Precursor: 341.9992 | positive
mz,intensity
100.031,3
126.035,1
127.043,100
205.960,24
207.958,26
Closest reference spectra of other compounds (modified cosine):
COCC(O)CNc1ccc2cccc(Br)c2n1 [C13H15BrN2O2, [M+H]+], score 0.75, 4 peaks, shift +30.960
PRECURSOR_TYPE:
[M+H]+
Theoretical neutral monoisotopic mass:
340.9912
MolecularFormula:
C14H8BrN5O
Anyone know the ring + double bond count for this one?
13
2D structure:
N#Cc1cn[nH]c1NC(=O)c1nc2ccccc2cc1Br
MS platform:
Bruker timsTOF Pro 2
Energy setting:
60 eV
CCS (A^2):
167.2
